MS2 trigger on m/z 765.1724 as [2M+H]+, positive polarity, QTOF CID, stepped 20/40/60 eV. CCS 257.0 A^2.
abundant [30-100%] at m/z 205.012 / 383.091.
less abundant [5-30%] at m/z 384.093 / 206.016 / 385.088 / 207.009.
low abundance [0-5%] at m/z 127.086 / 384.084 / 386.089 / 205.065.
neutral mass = 382.0821
formula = C17H19FN2O3S2
groups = amide; sulfonamide; benzene ring; piperidine; thiophene; aryl fluoride
smiles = CS(=O)(=O)NC1CCCN(C(=O)c2ccc(-c3ccccc3F)s2)C1
